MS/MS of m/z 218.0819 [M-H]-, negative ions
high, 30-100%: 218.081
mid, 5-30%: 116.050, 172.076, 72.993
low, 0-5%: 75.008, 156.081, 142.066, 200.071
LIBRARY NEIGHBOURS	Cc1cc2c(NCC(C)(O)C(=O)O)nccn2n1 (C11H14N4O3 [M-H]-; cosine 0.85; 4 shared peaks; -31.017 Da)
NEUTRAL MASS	219.0895
FORMULA	C12H13NO3
PRECURSOR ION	C12H12NO3-
FRAGMENTS	172.076 C11H10NO-, 116.050 C8H6N-, 75.008 C2H3O3-, 72.993 C2HO3-
NEUTRAL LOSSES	CH2O2 (formic acid (or H2O + CO)) to 172.076
CLASS	Indoles
SMILES	CC(c1c[nH]c2ccccc12)C(O)C(=O)O
INSTRUMENT	Orbitrap ID-X
COLLISION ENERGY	NCE 20
